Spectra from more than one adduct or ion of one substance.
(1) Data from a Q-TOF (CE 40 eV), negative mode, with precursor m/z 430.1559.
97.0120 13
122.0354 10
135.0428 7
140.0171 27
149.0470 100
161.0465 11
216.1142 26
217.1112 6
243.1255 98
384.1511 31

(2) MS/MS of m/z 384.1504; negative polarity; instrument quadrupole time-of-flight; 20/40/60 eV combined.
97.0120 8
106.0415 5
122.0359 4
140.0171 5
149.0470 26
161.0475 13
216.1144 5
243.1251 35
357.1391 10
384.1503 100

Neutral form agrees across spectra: 385.1577 from 430.1559 as [M+HCOO]-, 385.1577 from 384.1504 as [M-H]-.
Question: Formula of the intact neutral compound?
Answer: C19H23N5O2S
Question: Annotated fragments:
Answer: from the [M+HCOO]- precursor, 384.1511 C19H22N5O2S-, 243.1255 C13H15N4O-, 216.1142 C12H14N3O-, 149.0470 C6H5N4O-, 140.0171 C6H6NOS-
Question: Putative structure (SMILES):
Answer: Cc1cscc1C(=O)NC(C)C1CCN(c2ncnc3onc(C)c23)CC1
